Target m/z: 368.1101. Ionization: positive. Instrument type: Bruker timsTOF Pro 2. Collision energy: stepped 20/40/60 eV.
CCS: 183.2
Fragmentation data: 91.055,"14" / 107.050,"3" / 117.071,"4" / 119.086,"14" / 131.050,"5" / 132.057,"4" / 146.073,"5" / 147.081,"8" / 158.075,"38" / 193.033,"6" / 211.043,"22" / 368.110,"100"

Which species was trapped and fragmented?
[M+H]+
Deduce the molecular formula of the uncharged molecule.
C16H21N3O3S2
Major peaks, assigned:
211.043 C10H11O3S+; 158.075 C6H12N3S+; 147.081 C10H11O+; 119.086 C9H11+; 91.055 C7H7+
Candidate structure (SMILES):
CC1(C)Cc2cccc(S(=O)(=O)Nc3nnc(C(C)(C)C)s3)c2O1
